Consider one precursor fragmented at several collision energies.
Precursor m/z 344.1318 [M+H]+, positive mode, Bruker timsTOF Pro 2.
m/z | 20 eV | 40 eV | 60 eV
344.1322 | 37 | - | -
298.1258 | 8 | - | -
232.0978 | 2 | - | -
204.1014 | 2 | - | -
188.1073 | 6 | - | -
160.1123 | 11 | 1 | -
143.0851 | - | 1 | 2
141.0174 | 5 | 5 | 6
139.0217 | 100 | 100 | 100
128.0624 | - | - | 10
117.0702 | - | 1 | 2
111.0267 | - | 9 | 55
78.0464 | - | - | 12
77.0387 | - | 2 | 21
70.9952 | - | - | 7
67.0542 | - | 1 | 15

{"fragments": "160.1123 C11H14N+; 139.0217 C7H7OS+; 111.0267 C6H7S+; 78.0464 C6H6+; 77.0387 C6H5+; 67.0542 C5H7+", "formula": "C19H21NO3S", "smiles": "Cc1cc(C(=O)N2CCC(C(=O)O)(c3ccccc3)CC2)c(C)s1"}
